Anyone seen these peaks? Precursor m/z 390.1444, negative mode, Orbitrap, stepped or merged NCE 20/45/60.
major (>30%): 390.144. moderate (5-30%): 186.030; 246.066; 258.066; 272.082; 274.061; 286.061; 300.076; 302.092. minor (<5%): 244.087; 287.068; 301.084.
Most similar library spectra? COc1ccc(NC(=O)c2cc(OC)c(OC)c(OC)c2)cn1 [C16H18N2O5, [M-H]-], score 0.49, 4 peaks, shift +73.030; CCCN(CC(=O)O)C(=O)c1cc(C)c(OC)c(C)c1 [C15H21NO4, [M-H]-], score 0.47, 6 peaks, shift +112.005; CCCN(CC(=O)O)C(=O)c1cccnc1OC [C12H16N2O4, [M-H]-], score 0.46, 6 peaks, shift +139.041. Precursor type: [M-H]-. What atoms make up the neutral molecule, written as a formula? C22H21N3O4. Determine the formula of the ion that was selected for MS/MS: C22H20N3O4-. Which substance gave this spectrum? Icotinib. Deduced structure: C#Cc1cccc(Nc2ncnc3cc4c(cc23)OCCOCCOCCO4)c1.
